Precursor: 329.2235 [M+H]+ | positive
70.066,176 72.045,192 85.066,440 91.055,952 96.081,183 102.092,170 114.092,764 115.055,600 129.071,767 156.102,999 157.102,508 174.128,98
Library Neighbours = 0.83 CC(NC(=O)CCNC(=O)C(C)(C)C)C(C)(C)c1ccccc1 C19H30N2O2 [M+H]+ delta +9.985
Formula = C20H28N2O2
Precursor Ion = C20H29N2O2+
Smiles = CC(C)(C)C(=O)NCCC(=O)N1CCCC1C=Cc1ccccc1
Instrument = Bruker timsTOF Pro 2
Collision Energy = 40 eV
Ccs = 190.5
